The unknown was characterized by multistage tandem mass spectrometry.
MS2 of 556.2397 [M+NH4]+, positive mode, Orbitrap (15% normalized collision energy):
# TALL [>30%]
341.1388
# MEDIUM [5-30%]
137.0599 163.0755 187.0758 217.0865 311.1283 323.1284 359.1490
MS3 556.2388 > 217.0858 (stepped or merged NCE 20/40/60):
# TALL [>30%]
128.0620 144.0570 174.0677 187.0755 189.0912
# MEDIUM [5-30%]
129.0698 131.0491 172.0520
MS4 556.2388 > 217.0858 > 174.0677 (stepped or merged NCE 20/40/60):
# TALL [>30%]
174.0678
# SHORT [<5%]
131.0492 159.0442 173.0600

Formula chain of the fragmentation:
C26H38NO12+ -(C13H25NO9)-> C13H13O3+ -(C2H3O)-> C11H10O2+
FORMULA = C26H34O12
NP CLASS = Shikimates and Phenylpropanoids / Lignans
SMILES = COc1cc(CC2(O)COC(c3ccc(OC4OC(CO)C(O)C(O)C4O)c(OC)c3)C2CO)ccc1O
NAME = Olivil 4'-O-beta-D-glucopyranoside
